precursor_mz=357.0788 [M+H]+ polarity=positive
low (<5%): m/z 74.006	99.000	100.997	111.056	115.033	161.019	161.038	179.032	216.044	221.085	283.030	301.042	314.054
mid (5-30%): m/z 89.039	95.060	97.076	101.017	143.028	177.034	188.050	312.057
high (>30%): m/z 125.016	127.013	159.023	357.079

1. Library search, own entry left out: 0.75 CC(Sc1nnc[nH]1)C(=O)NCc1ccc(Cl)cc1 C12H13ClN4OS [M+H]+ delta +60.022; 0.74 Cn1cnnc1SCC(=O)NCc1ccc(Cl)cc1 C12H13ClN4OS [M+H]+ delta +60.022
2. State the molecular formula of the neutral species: C14H17ClN4O3S
3. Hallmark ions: 125.016 = chlorobenzyl
4. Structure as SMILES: N(Cc1ccc(Cl)cc1)C(=O)CNS(=O)(=O)c1cn(C)c(C)n1
5. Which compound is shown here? N-[(4-chlorophenyl)methyl]-2-(1,2-dimethyl-1H-imidazole-4-sulfonamido)acetamide
6. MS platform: Bruker timsTOF Pro 2
7. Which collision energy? stepped 20/40/60 eV
8. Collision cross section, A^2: 179.6
